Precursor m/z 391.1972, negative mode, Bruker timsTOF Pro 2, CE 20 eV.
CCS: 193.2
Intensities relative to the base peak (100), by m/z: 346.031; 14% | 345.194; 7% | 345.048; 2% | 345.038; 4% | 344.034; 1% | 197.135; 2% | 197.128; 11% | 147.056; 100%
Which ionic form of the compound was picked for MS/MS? [M+HCOO]-. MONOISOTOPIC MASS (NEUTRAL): 346.2005. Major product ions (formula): 345.194 C18H25N4O3-, 197.128 C10H17N2O2-, 147.056 C8H7N2O-. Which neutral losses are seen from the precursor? CH2O2 (formic acid from the adduct) to 345.194. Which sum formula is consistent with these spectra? C18H26N4O3. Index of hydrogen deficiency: 8. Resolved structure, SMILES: CNC(=O)C(CC(C)C)NC(=O)CCn1c(=O)n(C)c2ccccc21. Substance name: N,4-dimethyl-2-[3-(3-methyl-2-oxo-2,3-dihydro-1H-1,3-benzodiazol-1-yl)propanamido]pentanamide.
